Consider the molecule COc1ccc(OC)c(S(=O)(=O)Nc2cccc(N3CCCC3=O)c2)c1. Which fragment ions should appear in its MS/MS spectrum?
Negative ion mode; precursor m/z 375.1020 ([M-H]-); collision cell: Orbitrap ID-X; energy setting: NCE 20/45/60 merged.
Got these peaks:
BIG PEAKS [above 30% of base peak]:
281.0927,375.1020
MID-SIZE PEAKS [5-30%]:
95.0132,137.0238,174.0792,175.0870,253.0972,345.0553
